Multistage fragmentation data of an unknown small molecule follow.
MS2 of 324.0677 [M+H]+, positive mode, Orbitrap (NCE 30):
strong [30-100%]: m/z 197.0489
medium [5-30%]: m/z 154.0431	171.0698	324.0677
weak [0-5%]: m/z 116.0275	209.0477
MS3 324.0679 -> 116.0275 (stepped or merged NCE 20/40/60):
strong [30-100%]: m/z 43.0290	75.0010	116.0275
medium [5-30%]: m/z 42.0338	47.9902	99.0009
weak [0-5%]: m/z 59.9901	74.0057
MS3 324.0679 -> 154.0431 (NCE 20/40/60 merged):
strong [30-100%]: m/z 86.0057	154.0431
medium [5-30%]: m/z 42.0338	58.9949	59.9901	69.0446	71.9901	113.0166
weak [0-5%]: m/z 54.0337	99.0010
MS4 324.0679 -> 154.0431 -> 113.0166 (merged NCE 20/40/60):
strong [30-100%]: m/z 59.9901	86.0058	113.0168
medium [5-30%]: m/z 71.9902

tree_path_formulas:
C13H15ClN5OS+ -(C10H9ClN2O)-> C3H6N3S+
C13H15ClN5OS+ -(C7H7ClN2O)-> C6H8N3S+ -(C2H3N)-> C4H5N2S+
FORMULA: C13H14ClN5OS
SMILES: Cc1nnc(N2CC(NC(=O)Nc3cccc(Cl)c3)C2)s1
